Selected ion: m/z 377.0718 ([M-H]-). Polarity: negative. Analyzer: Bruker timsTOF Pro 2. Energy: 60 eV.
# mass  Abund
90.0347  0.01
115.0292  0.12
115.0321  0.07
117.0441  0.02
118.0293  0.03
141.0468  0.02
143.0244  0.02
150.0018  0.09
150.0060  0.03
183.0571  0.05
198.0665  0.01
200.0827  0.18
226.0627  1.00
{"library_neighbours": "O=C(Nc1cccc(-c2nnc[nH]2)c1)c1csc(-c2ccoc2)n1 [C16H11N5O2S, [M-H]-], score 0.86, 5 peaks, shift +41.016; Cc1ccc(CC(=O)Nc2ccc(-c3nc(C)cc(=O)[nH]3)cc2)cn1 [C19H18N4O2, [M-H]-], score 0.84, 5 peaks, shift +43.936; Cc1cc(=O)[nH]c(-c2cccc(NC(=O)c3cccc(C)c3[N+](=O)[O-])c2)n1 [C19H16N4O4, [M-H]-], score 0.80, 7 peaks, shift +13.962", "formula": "C19H14N4O3S", "precursor_ion": "C19H13N4O3S-", "smiles": "Cc1cc(=O)[nH]c(-c2cccc(NC(=O)c3csc(-c4ccco4)n3)c2)n1"}
